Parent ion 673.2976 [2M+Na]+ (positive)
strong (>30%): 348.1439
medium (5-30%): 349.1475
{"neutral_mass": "325.1539", "formula": "C17H19N5O2", "fragments": "348.1439 C17H19N5NaO2+", "instrument": "Bruker timsTOF Pro 2", "collision_energy": "60 eV", "ccs": "250.3"}
